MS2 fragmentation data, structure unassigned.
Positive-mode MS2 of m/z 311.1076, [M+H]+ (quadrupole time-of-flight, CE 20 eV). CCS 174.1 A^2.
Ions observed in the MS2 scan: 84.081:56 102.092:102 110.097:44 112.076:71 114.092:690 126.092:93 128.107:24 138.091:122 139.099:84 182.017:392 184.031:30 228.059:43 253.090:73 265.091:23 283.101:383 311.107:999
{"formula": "C14H16ClFN4O", "smiles": "OCC1CCCN1Cc1cn(-c2ccc(F)c(Cl)c2)nn1"}
